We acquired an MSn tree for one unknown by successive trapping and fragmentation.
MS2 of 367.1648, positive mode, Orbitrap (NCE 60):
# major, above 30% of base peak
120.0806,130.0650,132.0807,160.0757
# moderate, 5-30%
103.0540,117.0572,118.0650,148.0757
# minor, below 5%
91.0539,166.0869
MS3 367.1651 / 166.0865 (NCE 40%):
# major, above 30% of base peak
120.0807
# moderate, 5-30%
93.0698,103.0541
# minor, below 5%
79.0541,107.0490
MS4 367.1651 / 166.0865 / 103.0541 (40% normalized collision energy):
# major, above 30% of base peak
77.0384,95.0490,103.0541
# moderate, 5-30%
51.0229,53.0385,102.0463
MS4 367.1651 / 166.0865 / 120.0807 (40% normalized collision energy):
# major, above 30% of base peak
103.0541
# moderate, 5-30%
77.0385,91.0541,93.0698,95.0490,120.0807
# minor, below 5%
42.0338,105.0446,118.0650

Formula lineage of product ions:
C21H23N2O4+, minus C12H11NO2 gives C9H12NO2+, minus CH5NO2 gives C8H7+
C21H23N2O4+, minus C12H11NO2 gives C9H12NO2+, minus CH2O2 gives C8H10N+
1. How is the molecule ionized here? [M+H]+
2. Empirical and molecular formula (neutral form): C21H22N2O4
3. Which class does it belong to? Organic acids and derivatives > Carboxylic acids and derivatives > Amino acids, peptides, and analogues
4. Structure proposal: COc1cccc2ccn(CCC(=O)NC(Cc3ccccc3)C(=O)O)c12
5. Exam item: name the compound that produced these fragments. EiM08-13459
